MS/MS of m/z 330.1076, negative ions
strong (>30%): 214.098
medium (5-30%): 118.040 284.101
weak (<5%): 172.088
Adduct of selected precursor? [M+HCOO]-. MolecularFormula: C13H14F3N3O. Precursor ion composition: C14H15F3N3O3-. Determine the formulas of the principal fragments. 284.101 C13H13F3N3O-; 214.098 C12H12N3O-; 118.040 C6H4N3-. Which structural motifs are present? alcohol; nitrile; pyridine; trifluoromethyl. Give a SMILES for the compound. N#Cc1cnccc1N1CCCC(O)(C(F)(F)F)CC1. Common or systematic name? 4-[4-hydroxy-4-(trifluoromethyl)azepan-1-yl]pyridine-3-carbonitrile. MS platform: Bruker timsTOF Pro 2. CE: 20 eV. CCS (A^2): 177.8.
